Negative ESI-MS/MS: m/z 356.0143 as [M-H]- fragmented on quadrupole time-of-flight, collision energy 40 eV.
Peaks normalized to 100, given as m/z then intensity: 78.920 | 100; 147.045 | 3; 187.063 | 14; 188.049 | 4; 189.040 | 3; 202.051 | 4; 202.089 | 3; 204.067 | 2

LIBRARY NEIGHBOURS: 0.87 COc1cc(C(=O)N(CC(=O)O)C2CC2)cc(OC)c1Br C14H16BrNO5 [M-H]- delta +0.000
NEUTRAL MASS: 357.0212
FORMULA: C14H16BrNO5
FRAGMENTS: 202.051 C11H8NO3-, 78.920 Br-
GROUPS: carboxylic acid; amide; methoxy; benzene ring; pyrrolidine; aryl bromide
SMILES: COc1cc(C(=O)N2CCCC2C(=O)O)cc(OC)c1Br
